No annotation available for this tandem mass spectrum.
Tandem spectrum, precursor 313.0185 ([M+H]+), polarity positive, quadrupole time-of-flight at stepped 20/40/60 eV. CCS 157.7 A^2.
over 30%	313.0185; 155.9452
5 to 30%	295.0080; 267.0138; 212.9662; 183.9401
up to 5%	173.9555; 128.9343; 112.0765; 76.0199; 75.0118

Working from [M+H]+: M = 313.0185 - 1.0073 = 312.0112 Da.
The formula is C12H13BrN2O3 (+0.9 ppm, RDBE 7).
Fragment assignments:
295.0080 C12H12BrN2O2+, loss of water (H2O)
267.0138 C11H12BrN2O+, loss of formic acid (or H2O + CO) (CH2O2)
212.9662 C7H6BrN2O+, loss of C5H8O2
183.9401 C6H3BrNO+, loss of C6H11NO2
155.9452 C5H3BrN+, loss of C7H11NO3
76.0199 C5H2N+, loss of C7H12BrNO3
Fragment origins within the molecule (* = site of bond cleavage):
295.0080 *C(=O)C1CCN(C(=O)c2ccc(Br)cn2)CC1
267.0138 *C1CCN(C(=O)c2ccc(Br)cn2)CC1
183.9401 *C(=O)c1ccc(Br)cn1
155.9452 *c1ccc(Br)cn1
Our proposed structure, O=C(O)C1CCN(C(=O)c2ccc(Br)cn2)CC1, matches the formula C12H13BrN2O3.
